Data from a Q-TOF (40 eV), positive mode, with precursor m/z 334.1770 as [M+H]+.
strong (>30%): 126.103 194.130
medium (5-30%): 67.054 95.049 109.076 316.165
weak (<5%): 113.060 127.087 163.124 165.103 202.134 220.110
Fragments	194.130 C10H16N3O+, 126.103 C6H12N3+, 67.054 C5H7+
Formula	C17H23N3O4
Groups	carboxylic acid; amide; piperidine
Smiles	n1oc(C2CC2)nc1C1CCCN(C(=O)C2CCC(C(=O)O)C2)C1
